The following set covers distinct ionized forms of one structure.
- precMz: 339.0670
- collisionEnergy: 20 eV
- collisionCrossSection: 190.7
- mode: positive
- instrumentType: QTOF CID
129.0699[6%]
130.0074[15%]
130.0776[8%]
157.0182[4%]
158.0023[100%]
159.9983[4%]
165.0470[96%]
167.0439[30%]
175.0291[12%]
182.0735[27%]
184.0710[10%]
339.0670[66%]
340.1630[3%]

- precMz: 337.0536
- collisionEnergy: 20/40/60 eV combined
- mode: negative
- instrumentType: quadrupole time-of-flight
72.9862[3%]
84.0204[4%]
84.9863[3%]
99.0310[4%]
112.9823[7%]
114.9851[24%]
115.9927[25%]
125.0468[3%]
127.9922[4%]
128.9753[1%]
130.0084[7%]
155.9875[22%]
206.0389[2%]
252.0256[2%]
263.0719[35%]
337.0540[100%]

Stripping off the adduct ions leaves 338.0597 from 339.0670 as [M+H]+; 338.0609 from 337.0536 as [M-H]-.
Q: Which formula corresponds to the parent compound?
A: C14H15ClN4O2S
Q: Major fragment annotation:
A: from the [M+H]+ precursor, 182.0735 C10H13ClN+; 165.0470 C10H10Cl+; 158.0023 C4H4N3O2S+; 130.0776 C10H10+; 130.0074 C3H4N3OS+
Q: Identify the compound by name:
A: N-[3-(3-chlorophenyl)cyclobutyl]-2-[(5-oxo-4,5-dihydro-1H-1,2,4-triazol-3-yl)sulfanyl]acetamide
Q: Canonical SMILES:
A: O=c1[nH]nc(SCC(=O)NC2CC(c3cccc(Cl)c3)C2)[nH]1
